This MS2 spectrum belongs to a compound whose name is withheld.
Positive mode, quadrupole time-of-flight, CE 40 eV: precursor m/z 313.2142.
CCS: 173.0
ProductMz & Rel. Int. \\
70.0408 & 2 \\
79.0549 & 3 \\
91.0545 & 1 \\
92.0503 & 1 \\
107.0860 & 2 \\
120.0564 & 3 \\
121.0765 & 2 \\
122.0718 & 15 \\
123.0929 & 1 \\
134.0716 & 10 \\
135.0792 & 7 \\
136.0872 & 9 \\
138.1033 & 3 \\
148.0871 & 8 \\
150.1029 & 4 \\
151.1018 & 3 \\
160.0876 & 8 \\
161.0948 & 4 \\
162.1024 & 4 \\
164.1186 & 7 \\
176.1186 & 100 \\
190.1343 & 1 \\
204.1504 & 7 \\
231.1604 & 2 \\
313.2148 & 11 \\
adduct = [M+H]+
neutral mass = 312.2062
precursor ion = C17H25N6+
fragments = 176.1186 C10H14N3+, 134.0716 C7H8N3+, 122.0718 C6H8N3+
formula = C17H24N6
rdbe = 9
groups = piperidine; pyrimidine
smiles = Cc1nc(C)c(C)c(N2CCCC(c3nncn3C3CC3)C2)n1
name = 4-[3-(4-cyclopropyl-4H-1,2,4-triazol-3-yl)piperidin-1-yl]-2,5,6-trimethylpyrimidine
